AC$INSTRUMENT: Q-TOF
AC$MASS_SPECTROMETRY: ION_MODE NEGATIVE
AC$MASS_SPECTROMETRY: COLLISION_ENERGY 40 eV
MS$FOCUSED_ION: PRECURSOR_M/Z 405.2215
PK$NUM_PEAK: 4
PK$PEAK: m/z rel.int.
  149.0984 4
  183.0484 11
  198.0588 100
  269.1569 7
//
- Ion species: [M-H]-
- Which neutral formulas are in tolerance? C22H34N2O3S (-0.6 ppm), C16H35N6O2PS (+2.0 ppm), C24H35ClO3 (+3.2 ppm), C24H32F2O3 (-7.8 ppm); 67 CHNOPSFCl formulas within 10 ppm
- Which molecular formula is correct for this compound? C22H34N2O3S
- What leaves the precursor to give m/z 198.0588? C13H21NO
- Structure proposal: Cc1cc(C)c(S(=O)(=O)N2CCC(C(=O)NC3CCCCCC3)CC2)c(C)c1
